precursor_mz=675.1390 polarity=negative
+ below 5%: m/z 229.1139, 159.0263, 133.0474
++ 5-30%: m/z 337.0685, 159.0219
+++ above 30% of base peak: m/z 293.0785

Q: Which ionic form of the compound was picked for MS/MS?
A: [2M-H]-
Q: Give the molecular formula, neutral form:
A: C15H15FN2O4S
Q: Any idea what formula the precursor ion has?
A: C30H29F2N4O8S2-
Q: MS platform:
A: Bruker timsTOF Pro 2
Q: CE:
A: 40 eV
Q: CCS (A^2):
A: 242.3
